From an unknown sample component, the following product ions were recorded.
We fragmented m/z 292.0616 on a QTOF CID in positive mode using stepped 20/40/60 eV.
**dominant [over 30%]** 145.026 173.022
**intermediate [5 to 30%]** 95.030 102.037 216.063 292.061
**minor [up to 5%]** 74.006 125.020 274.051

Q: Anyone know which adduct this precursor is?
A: [M+H]+
Q: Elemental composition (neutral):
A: C12H12F3NO2S
Q: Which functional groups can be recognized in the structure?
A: amide; benzene ring; trifluoromethyl
Q: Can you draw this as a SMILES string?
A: O=C(c1ccc(C(F)(F)F)cc1)N1CCS(=O)CC1
